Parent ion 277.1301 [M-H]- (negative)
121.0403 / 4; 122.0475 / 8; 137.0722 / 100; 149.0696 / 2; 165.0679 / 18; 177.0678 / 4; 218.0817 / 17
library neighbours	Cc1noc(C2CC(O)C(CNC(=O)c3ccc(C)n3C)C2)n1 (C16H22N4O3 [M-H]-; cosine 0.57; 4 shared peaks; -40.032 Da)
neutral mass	278.1379
formula	C13H18N4O3
fragments	137.0722 C7H9N2O-, 122.0475 C6H6N2O-, 121.0403 C6H5N2O-
smiles	COC(C)c1noc(Cn2cnc(C(C)C)cc2=O)n1
name	3-{[3-(1-methoxyethyl)-1,2,4-oxadiazol-5-yl]methyl}-6-(propan-2-yl)-3,4-dihydropyrimidin-4-one
instrument	Bruker timsTOF Pro 2
collision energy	stepped 20/40/60 eV
ccs	170.8
